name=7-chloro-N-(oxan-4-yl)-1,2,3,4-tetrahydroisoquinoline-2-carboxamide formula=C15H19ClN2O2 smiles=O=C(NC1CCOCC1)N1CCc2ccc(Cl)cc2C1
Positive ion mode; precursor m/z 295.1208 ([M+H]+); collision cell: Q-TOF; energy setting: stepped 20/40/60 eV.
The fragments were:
strong (>30%): 176.027 [C10H7ClN+] 194.037 [C10H9ClNO+]
medium (5-30%): 115.055 [C9H7+] 116.062 [C9H8+] 140.050 [C10H6N+] 141.058 [C10H7N+] 151.031 [C9H8Cl+] 159.068 211.064 [C10H12ClN2O+] 295.121 [C15H20ClN2O2+]
